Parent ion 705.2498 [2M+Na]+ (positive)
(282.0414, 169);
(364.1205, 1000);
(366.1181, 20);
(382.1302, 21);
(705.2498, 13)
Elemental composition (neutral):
C16H23NO5S
What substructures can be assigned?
ester; methoxy; sulfonamide; benzene ring
Enter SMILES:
COC(=O)c1ccc(S(=O)(=O)N(C)C(C)C2(C)CC2)c(OC)c1
Which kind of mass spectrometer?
Bruker timsTOF Pro 2
CE:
stepped 20/40/60 eV
Collision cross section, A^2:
262.7
